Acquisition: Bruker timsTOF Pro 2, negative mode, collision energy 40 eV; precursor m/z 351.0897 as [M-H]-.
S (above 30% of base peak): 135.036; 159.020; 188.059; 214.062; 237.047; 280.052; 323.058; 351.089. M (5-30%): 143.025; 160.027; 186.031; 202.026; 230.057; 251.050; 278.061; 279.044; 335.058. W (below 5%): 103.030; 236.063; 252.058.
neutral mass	352.0972
precursor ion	C18H12FN4O3-
fragments	323.058 C16H8FN4O3-, 188.059 C10H8N2O2-, 135.036 C7H4FN2-
neutral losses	C2H4 (ethylene) to 323.058
formula	C18H13FN4O3
rdbe	14
groups	benzene ring, pyrimidine, aryl fluoride
smiles	CCn1c(=O)[nH]c2cc(-c3nc(-c4ccc(F)cc4)no3)ccc2c1=O
